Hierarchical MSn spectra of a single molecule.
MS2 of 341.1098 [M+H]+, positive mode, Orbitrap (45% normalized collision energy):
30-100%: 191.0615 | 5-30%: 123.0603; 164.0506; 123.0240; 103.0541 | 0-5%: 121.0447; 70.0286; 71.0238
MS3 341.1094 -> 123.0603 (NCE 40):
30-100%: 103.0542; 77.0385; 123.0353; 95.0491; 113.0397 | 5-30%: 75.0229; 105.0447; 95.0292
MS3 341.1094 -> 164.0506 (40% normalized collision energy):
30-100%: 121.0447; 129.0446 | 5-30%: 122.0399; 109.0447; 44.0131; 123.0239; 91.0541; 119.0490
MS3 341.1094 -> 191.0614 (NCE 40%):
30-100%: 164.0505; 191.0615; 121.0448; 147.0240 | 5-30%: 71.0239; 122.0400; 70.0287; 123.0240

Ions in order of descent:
C19H15F2N2O2+ -(C11H7FN2O2)-> C8H8F+
C19H15F2N2O2+ -(C9H7FO)-> C10H8FN2O+
- Identify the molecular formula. C19H14F2N2O2
- Proposed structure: CC(C(=O)c1ccc(F)cc1)n1cnc(-c2ccc(F)cc2)cc1=O
